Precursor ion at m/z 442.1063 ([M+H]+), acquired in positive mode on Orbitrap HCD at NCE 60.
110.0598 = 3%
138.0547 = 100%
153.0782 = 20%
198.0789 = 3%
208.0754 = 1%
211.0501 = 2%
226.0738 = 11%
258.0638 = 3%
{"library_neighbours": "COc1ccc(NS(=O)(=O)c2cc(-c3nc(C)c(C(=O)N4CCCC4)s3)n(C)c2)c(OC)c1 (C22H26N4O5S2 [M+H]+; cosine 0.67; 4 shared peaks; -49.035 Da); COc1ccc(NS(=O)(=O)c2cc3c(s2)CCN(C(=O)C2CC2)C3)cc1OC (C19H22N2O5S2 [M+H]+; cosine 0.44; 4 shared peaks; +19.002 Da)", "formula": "C21H19N3O6S", "precursor_ion": "C21H20N3O6S+", "fragments": "153.0782 C8H11NO2+; 138.0547 C7H8NO2+; 110.0598 C6H8NO+", "groups": "lactam, methoxy, aniline nitrogen, sulfonamide, benzene ring, pyridine", "smiles": "c1(NS(=O)(=O)c2ccc3c(c2)C(=O)N(C)c2ncccc2O3)cc(OC)ccc1OC"}
